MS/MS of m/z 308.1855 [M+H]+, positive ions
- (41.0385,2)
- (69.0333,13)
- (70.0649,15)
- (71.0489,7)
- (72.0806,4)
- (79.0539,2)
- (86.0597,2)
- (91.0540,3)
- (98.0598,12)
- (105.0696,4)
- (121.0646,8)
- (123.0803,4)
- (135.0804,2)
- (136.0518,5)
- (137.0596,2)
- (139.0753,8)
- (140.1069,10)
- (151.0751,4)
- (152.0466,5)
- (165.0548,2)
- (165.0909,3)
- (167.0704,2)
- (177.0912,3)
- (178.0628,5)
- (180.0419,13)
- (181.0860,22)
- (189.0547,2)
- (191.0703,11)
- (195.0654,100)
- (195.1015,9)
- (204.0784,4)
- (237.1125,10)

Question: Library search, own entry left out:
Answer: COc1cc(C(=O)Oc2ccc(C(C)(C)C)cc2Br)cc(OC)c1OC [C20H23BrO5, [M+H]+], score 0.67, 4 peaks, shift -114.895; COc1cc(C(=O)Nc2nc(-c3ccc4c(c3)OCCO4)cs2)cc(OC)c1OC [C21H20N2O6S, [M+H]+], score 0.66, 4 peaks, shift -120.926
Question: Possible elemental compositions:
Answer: C17H25NO4 (-0.4 ppm), C11H26N5O3P (+2.9 ppm), C10H22F5N5 (-4.3 ppm); 10 CHNOPSFCl formulas within 5 ppm
Question: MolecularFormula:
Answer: C17H25NO4
Question: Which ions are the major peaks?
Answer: 195.0654 C10H11O4+; 191.0703 C11H11O3+; 181.0860 C10H13O3+; 180.0419 C9H8O4+; 140.1069 C8H14NO+; 98.0598 C5H8NO+; 70.0649 C4H8N+; 69.0333 C4H5O+
Question: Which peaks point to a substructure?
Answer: 70.0649 = pyrrolinium (proline/pyrrolidine immonium)
Question: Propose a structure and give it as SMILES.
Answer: COc1cc(OC)c(C(=O)CCCN2CCCC2)c(OC)c1
Question: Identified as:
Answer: Buflomedil
Question: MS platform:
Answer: Orbitrap ID-X
Question: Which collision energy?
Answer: NCE 60
